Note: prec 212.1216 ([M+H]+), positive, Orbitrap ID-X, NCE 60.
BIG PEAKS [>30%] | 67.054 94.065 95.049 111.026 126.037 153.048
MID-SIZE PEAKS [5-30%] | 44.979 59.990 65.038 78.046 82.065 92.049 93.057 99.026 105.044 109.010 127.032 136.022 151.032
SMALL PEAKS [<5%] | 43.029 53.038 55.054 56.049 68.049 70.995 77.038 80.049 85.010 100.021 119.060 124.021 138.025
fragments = 153.048 C7H9N2S+, 126.037 C6H8NS+, 67.054 C5H7+
formula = C10H17N3S
class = Amines
smiles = C1(NCCC)CCc2nc(N)sc2C1
